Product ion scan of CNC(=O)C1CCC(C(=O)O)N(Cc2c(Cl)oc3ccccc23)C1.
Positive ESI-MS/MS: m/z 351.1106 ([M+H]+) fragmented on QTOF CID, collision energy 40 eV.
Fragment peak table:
101.040 22
102.047 31
110.061 21
137.016 115
141.103 50
165.011 999
212.108 33
